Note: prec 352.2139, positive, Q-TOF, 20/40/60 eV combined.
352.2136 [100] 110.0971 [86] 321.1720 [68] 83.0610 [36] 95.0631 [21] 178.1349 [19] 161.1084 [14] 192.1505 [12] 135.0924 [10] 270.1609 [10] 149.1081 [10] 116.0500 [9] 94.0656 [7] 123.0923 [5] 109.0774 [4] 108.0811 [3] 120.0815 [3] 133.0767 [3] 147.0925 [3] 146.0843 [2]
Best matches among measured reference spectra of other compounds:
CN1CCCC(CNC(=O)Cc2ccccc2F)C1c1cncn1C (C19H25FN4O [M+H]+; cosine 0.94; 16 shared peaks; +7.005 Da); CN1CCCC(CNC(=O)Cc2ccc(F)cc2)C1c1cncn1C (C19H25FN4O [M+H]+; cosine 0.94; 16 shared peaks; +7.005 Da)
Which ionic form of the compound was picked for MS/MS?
[M+H]+
neutral_monoisotopic_mass:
351.2059
Formulas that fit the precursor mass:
C17H26FN5O2 (-1.2 ppm), C20H25N5O (+2.0 ppm), C20H33NS2 (+3.4 ppm), C12H29N7O3S (+3.9 ppm), C15H31FN3O3P (-5.9 ppm); 23 CHNOPSFCl formulas within 10 ppm
Neutral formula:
C20H25N5O
What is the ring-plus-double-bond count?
11
Structure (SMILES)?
CN1CCCC(CNC(=O)Cc2ccc(C#N)cc2)C1c1cncn1C
